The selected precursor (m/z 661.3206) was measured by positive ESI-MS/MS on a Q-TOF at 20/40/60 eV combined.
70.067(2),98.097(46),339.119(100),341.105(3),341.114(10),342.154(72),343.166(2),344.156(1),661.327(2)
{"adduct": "[2M+H]+", "formula": "C18H22N2O4", "fragments": "98.097 C6H12N+", "groups": "amide, piperidine, furan", "smiles": "c1cc(CC(=O)N2CCCC(CNC(=O)Cc3ccoc3)C2)co1", "name": "2-(furan-3-yl)-N-{[(3S)-1-[2-(furan-3-yl)acetyl]piperidin-3-yl]methyl}acetamide"}
